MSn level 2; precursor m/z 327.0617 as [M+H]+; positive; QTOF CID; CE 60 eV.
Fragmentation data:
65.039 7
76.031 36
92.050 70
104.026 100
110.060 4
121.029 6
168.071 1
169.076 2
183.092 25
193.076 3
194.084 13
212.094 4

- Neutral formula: C14H12F2N2O3S
- Any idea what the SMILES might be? Cc1cccc(NC(=O)c2ccc(S(=O)(=O)C(F)F)cc2)n1
